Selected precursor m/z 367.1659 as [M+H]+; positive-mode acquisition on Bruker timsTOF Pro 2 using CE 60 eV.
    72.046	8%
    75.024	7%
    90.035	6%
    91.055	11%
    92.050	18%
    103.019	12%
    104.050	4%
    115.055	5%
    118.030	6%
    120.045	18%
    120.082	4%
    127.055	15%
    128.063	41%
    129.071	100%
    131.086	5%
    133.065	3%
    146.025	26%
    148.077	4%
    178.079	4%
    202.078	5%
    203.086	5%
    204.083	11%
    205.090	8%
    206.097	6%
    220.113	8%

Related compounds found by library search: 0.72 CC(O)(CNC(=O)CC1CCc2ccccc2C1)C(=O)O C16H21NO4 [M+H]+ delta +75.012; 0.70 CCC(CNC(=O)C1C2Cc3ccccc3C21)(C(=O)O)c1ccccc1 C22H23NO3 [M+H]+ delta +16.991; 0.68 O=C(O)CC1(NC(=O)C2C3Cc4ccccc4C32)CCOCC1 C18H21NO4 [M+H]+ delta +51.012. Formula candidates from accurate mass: C21H22N2O4 (+1.8 ppm), C13H23F5N2O4 (+2.3 ppm), C16H20F2N6O2 (-8.1 ppm); 80 CHNOPSFCl formulas within 10 ppm. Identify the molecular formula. C21H22N2O4. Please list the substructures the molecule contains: carboxylic acid, amide, benzene ring. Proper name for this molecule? 2-({[3-(dimethylcarbamoyl)phenyl]carbamoyl}methyl)-2,3-dihydro-1H-indene-2-carboxylic acid. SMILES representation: CN(C)C(=O)c1cccc(NC(=O)CC2(C(=O)O)Cc3ccccc3C2)c1.
